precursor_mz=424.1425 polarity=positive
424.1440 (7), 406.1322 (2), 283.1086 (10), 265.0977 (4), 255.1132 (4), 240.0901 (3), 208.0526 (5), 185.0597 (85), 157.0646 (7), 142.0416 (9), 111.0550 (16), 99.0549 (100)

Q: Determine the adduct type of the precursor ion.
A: [M+H]+
Q: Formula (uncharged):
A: C23H22ClN3O3
Q: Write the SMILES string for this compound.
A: CC(CC(=O)Nc1cccc(Cl)c1C)=NNC(=O)COc1ccc2ccccc2c1
Q: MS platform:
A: Orbitrap ID-X
Q: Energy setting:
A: 15% (normalized)
